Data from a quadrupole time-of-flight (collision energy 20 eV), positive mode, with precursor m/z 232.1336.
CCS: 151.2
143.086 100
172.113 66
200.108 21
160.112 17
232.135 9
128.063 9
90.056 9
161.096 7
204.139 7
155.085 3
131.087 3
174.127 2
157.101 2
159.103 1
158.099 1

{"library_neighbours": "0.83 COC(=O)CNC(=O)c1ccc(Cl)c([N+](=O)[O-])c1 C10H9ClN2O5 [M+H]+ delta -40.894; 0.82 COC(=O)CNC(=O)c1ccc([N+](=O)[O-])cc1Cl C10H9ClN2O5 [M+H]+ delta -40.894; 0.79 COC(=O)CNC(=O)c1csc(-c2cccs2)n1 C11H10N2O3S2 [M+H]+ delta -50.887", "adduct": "[M+H-CH3OH]+", "neutral_mass": "263.1521", "formula": "C15H21NO3", "fragments": "204.139 C13H18NO+; 200.108 C13H14NO+; 172.113 C12H14N+; 160.112 C11H14N+; 143.086 C11H11+; 128.063 C10H8+; 90.056 C3H8NO2+", "smiles": "COC(OC)C(=O)NC1c2ccccc2CCC1C"}
